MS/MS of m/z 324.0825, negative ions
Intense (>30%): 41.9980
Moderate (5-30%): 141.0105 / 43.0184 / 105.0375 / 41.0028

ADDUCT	[M-H]-
FORMULA	C14H16FN3O3S
FRAGMENTS	105.0375 C4H9OS-, 43.0184 C2H3O-, 41.9980 CNO-, 41.0028 C2HO-
DIAGNOSTIC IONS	41.9980 = cyanate
SMILES	CCOCCSc1nnc(CNC(=O)c2ccc(F)cc2)o1
INSTRUMENT	Orbitrap ID-X
COLLISION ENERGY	60% (normalized)
